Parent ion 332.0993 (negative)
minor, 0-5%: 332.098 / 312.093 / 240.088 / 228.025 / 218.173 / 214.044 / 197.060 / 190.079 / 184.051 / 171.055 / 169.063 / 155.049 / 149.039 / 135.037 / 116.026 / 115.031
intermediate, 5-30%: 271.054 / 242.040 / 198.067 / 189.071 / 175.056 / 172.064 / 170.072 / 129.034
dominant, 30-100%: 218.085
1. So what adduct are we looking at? [M-H]-
2. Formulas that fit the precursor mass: C15H16FN5OS (+1.9 ppm), C14H15N5O5 (-2.2 ppm), C9H16ClF4N7 (-7.8 ppm); 65 CHNOPSFCl formulas within 10 ppm
3. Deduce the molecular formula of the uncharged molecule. C15H16FN5OS
4. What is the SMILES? c1cc(F)c(NC(=O)CSCC=C)cc1-n1nnnc1C1CC1
5. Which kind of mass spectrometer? Bruker timsTOF Pro 2
6. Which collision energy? stepped 20/40/60 eV
7. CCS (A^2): 176.5
